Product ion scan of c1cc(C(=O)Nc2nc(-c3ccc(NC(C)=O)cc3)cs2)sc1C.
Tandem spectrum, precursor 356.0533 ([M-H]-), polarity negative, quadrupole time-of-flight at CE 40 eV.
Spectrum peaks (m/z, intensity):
> 356.0538;8 <C17H14N3O2S2->
> 329.0414;3
> 258.0347;40 <C12H8N3O2S->
> 231.0474;26
> 230.0393;7 <C11H8N3OS->
> 216.0232;15 <C10H6N3OS->
> 190.0328;58
> 188.0292;3 <C9H6N3S->
> 178.0331;2
> 165.0131;100
> 159.0567;5
> 147.0152;3
> 97.0118;54 <C5H5S->
